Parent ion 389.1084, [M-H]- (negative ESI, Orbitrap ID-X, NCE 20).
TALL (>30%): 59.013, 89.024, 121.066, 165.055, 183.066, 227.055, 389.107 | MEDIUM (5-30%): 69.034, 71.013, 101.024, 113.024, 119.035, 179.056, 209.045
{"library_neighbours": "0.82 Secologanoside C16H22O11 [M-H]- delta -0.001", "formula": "C16H22O11", "precursor_ion": "C16H21O11-", "groups": "carboxylic acid, lactone, alcohol, glycoside", "smiles": "CC1OC(=O)CC2C(C(=O)O)=COC(OC3OC(CO)C(O)C(O)C3O)C12", "main_family": "Oleaceae"}
